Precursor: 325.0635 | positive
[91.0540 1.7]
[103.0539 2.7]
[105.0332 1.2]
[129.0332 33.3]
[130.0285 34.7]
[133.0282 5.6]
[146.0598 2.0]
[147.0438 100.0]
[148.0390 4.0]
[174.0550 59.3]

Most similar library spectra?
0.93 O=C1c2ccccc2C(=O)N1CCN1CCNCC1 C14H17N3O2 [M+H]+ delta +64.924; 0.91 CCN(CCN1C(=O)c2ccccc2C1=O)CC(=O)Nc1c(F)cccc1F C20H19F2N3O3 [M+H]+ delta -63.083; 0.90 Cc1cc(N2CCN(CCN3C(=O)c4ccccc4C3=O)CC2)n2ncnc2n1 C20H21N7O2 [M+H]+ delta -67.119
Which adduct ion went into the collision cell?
[M+H]+
Candidate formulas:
C9H13F5N2O3S (-1.5 ppm), C17H12N2O3S (-2.0 ppm), C9H11ClF2N6O3 (+4.0 ppm); 49 CHNOPSFCl formulas within 5 ppm
Write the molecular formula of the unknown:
C17H12N2O3S
Please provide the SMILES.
O=C1c2ccccc2C(=O)N1CCSc1nc2ccccc2o1
Instrument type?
Orbitrap ID-X
Which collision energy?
NCE 60%
